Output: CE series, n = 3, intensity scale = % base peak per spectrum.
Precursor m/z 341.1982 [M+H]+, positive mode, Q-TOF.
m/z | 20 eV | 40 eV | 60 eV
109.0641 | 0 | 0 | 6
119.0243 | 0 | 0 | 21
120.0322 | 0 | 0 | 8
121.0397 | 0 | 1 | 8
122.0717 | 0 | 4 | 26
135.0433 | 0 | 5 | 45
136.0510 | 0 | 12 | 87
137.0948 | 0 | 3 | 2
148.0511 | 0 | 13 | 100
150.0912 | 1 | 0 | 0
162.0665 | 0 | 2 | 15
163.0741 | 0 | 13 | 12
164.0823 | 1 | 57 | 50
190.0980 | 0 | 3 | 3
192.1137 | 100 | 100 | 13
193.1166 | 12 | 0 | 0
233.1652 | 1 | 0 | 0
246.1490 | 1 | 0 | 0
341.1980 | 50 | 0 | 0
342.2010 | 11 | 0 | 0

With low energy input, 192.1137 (C10H14N3O+) is the prominent product ion; with high energy input, 148.0511 (C7H6N3O+) is.
Q: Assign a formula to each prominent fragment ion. 192.1137 C10H14N3O+, 164.0823 C8H10N3O+, 162.0665 C8H8N3O+, 148.0511 C7H6N3O+, 136.0510 C6H6N3O+, 122.0717 C6H8N3+, 119.0243 C6H3N2O+. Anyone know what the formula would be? C19H24N4O2. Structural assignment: CCN(CC)c1ccc(NC(=O)NC2c3ccccc3CC2O)cn1.
